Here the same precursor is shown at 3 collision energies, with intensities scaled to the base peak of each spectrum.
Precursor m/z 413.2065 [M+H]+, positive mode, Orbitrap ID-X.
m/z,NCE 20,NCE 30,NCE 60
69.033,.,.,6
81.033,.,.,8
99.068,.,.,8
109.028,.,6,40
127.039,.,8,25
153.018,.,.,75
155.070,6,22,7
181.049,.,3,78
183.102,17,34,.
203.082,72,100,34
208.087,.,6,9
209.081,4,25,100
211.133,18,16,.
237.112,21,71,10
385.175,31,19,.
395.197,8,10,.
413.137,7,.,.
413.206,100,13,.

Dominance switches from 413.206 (C23H29N2O5+) to 209.081 (C11H13O4+) across the collision energy range.
1. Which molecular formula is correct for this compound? C23H28N2O5
2. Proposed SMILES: CCOc1cc(C(=O)Nc2cccc(N3CCCC3=O)c2)cc(OCC)c1OCC
